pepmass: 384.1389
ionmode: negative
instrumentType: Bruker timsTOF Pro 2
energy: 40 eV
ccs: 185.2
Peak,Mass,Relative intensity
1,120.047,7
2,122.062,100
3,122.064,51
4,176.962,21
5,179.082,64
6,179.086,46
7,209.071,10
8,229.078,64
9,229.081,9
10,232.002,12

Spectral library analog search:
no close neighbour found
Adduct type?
[M+HCOO]-
What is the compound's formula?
C16H19F2N3O3
Annotate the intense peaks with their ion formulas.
229.081 C10H11F2N2O2-, 179.082 C9H11N2O2-, 122.062 C7H8NO-
Which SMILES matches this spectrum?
CN(Cc1c(C)noc1C)C(=O)NCc1cccc(OC(F)F)c1
